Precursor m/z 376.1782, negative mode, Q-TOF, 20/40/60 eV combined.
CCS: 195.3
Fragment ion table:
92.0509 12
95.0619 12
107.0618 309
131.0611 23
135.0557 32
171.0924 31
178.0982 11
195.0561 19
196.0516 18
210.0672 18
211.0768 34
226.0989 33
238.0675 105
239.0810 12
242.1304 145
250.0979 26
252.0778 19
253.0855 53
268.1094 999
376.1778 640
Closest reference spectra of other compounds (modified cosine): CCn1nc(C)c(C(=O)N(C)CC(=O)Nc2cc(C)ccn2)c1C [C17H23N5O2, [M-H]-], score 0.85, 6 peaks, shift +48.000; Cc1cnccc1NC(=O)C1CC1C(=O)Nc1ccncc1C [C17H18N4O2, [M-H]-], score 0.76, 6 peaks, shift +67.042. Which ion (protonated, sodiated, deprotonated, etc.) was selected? [M-H]-. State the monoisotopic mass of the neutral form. 377.1852. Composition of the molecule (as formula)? C21H23N5O2. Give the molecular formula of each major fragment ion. 268.1094 C15H14N3O2-; 253.0855 C14H11N3O2-; 242.1304 C14H16N3O-; 226.0989 C13H12N3O-; 107.0618 C6H7N2-. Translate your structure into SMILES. Cc1ccnc(NC(=O)CN(C)C(=O)c2c(C)nn(-c3ccccc3)c2C)c1.
